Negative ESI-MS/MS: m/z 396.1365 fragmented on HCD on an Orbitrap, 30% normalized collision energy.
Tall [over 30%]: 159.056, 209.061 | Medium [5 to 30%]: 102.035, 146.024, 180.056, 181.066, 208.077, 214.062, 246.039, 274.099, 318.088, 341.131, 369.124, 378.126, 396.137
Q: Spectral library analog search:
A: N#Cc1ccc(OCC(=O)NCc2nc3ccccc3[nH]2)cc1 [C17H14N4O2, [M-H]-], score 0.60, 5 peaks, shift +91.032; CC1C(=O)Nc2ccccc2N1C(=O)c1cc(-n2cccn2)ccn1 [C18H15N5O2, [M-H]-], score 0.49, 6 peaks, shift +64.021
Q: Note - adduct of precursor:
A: [M-H]-
Q: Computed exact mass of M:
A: 397.1426
Q: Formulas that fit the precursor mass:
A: C15H28ClN3O5S (-0.1 ppm), C24H19N3O3 (+2.9 ppm), C9H23F4N9S2 (-4.1 ppm), C16H29ClNO6P (+4.2 ppm); 63 CHNOPSFCl formulas within 5 ppm
Q: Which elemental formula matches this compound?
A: C24H19N3O3
Q: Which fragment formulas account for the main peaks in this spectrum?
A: 378.126 C24H16N3O2-; 318.088 C18H12N3O3-; 214.062 C11H8N3O2-; 209.061 C14H9O2-; 208.077 C14H10NO-; 159.056 C9H7N2O-; 146.024 C8H4NO2-; 102.035 C7H4N-
Q: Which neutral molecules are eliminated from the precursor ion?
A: H2O (water) to 378.126, C6H6 (benzene) to 318.088
Q: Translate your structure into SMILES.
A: Cn1nc(CNC(=O)c2ccccc2C(=O)c2ccccc2)c2ccccc2c1=O
